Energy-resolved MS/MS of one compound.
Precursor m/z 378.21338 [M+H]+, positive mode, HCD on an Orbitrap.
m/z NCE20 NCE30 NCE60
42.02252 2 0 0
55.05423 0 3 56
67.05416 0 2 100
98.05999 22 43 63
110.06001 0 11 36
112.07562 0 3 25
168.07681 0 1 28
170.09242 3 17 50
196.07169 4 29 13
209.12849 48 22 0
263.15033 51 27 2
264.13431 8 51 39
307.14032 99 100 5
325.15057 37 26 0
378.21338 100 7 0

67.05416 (C5H7+) becomes the base peak at high energy, while 378.21338 (C18H28N5O4+) holds that role at low energy.
Q: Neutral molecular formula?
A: C18H27N5O4
Q: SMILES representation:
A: O=C(C1CCN(C(=O)N2CCCC2)CC1)N1CCC(c2n[nH]c(=O)o2)CC1
